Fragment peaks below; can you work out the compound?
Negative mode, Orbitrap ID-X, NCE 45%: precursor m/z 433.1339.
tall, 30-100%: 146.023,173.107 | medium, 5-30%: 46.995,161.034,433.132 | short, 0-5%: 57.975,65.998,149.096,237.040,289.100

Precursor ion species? [M-H]-. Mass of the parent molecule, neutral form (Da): 434.1413. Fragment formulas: 46.995 CH3S-. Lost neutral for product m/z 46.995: C22H18N4O3. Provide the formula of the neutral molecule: C23H22N4O3S. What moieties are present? thioether, benzene ring, pyrimidine. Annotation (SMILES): CSc1nc(Oc2cc(C)cc(C(C)C)c2)cc(-n2[nH]c(=O)c3ccccc3c2=O)n1.
